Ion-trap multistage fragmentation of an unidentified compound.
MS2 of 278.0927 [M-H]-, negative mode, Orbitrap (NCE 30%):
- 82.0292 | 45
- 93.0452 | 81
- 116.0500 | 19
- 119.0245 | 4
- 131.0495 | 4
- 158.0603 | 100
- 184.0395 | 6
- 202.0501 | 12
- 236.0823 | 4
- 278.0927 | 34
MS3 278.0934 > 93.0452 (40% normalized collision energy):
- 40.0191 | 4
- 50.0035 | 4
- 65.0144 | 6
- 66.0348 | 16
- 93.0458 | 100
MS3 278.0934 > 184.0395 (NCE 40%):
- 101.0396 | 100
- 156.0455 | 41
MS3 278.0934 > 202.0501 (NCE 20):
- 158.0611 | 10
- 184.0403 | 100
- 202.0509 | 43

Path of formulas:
C16H12N3O2- -(C11H7NO2)-> C5H5N2-
C16H12N3O2- -(C5H6N2)-> C11H6NO2-
- MolecularFormula: C16H13N3O2
- Tentative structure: c1(-c2ccccc2)noc(C)c1C(=O)Nc1ccncc1
